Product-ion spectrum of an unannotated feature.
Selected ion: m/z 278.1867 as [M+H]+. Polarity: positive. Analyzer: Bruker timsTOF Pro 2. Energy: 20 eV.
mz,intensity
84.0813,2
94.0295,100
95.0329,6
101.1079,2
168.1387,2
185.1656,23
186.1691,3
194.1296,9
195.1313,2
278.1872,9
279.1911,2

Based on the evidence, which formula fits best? C15H23N3O2
Resolved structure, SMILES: CC(C)CC(=O)N1CCC(NC(=O)c2cc[nH]c2)CC1
Which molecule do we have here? N-[1-(3-methylbutanoyl)piperidin-4-yl]-1H-pyrrole-3-carboxamide
